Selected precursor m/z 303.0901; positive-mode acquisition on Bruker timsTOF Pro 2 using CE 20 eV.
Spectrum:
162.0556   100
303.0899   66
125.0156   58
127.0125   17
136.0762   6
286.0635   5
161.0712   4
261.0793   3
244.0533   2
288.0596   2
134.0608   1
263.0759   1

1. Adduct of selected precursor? [M+H]+
2. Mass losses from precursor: H3N (ammonia) to 286.0635, C2H2O (ketene) to 261.0793
3. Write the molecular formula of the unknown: C16H15ClN2O2
4. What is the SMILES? CC(=O)Nc1cccc(C(=O)NCc2cccc(Cl)c2)c1
